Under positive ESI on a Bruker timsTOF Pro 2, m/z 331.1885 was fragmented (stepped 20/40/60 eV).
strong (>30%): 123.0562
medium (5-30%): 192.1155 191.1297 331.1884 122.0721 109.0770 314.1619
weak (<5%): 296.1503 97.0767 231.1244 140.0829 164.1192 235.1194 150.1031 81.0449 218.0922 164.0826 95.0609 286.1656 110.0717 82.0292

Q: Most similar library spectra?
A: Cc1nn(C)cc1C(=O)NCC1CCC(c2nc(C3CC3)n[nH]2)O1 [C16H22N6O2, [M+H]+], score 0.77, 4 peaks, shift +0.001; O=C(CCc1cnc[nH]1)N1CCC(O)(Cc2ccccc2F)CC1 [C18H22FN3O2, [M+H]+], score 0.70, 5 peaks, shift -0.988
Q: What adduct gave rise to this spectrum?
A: [M+H]+
Q: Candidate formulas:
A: C16H22N6O2 (+2.4 ppm), C8H27ClN10S (-5.2 ppm), C12H28ClFN4O3 (-6.6 ppm), C13H26N6O2S (-7.8 ppm); 38 CHNOPSFCl formulas within 10 ppm
Q: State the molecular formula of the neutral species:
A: C16H22N6O2
Q: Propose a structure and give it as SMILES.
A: CCn1nccc1C1NC(=O)CCC1NC(=O)c1cc(C)nn1C
